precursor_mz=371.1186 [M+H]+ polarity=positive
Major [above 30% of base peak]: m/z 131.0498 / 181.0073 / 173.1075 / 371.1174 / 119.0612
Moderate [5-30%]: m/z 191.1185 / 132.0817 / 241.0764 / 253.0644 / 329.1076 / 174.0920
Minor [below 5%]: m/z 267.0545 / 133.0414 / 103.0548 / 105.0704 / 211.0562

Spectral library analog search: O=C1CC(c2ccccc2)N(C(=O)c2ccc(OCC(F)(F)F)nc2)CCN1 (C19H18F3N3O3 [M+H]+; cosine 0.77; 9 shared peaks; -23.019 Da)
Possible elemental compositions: C16H25Cl2FO4 (-0.2 ppm), C18H18N4O3S (+3.7 ppm), C17H17F3N2O4 (-7.3 ppm), C17H23ClF4S (-8.6 ppm); 123 CHNOPSFCl formulas within 10 ppm
Empirical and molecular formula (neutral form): C18H18N4O3S
Deduce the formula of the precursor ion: C18H19N4O3S+
Ring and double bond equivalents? 12
Structural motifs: lactam; sulfonamide; benzene ring; pyridine
Candidate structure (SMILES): O=C1CC(c2ccccc2)N(S(=O)(=O)c2c[nH]c3ncccc23)CCN1
Instrument: Bruker timsTOF Pro 2
Energy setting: 20 eV
Collision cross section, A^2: 183.5
